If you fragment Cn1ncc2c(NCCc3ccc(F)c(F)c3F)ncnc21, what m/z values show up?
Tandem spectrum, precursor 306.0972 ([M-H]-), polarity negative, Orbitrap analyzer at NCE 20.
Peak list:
(145.026, 28) "C7H4F3-"
(148.062, 9) "C6H6N5-"
(224.050, 38)
(239.073, 23)
(265.076, 3)
(266.084, 100) "C14H9FN5-"
(286.090, 35) "C14H10F2N5-"
(306.096, 8) "C14H11F3N5-"
